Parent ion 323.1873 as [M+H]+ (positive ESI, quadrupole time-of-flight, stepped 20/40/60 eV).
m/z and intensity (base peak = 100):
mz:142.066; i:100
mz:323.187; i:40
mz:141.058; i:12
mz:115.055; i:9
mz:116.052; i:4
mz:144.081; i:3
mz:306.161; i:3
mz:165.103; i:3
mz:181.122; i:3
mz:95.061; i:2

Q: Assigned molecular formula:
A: C19H22N4O
Q: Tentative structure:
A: Cn1cc(C2OCCCC2NCc2ccc3ncccc3c2)cn1
